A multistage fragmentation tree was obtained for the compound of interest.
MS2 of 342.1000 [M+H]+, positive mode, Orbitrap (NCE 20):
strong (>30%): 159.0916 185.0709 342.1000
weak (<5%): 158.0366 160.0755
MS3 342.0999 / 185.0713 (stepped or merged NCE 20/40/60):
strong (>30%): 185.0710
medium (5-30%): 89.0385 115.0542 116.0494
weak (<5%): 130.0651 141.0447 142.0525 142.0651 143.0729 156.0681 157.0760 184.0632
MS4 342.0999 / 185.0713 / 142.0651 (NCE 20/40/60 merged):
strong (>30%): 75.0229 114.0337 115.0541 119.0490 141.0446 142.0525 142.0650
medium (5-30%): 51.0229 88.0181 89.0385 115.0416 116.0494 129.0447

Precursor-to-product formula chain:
C18H17ClN3O2+, minus C7H8ClNO gives C11H9N2O+, minus CHNO gives C10H8N+
FORMULA: C18H16ClN3O2
CLASS: Quinolines and derivatives
SMILES: COc1ccc(Cl)cc1NC(=O)Nc1cc(C)nc2ccccc12
